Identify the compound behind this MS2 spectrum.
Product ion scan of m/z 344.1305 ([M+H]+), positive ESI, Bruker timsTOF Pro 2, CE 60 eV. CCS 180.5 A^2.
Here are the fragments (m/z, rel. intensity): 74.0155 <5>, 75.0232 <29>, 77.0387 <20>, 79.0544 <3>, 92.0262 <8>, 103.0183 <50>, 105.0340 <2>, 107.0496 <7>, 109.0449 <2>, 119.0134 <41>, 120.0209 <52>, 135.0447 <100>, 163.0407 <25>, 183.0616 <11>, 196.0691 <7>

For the [M+H]+ case the neutral comes to 344.1305 - 1.0073 = 343.1232 Da.
65 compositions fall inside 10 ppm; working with C19H18FNO4 (+3.6 ppm; RDBE 11).
Peak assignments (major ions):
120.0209 C7H4O2+, loss of C12H15FNO2
107.0496 C7H7O+, loss of C12H12FNO3
103.0183 C7H3O+, loss of C12H16FNO3
92.0262 C6H4O+, loss of C13H15FNO3
79.0544 C6H7+, loss of C13H12FNO4
77.0387 C6H5+, loss of C13H14FNO4; phenyl
75.0232 C6H3+, loss of C13H16FNO4
74.0155 C6H2+, loss of C13H17FNO4
Suggested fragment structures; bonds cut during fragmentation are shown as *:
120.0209 *OC(=O)c1cccc(*)c1
Our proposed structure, c1cccc(C2CN(C(=O)c3cccc(C(=O)OC)c3)CCO2)c1F, matches the formula C19H18FNO4.
